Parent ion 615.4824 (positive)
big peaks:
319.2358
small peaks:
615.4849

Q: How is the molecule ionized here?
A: [2M+Na]+
Q: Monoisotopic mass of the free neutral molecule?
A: 296.2464
Q: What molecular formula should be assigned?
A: C17H32N2O2
Q: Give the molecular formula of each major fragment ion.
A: 319.2358 C17H32N2NaO2+
Q: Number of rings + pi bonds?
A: 3
Q: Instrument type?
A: Bruker timsTOF Pro 2
Q: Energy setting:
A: 20/40/60 eV combined
Q: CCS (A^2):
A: 257.1
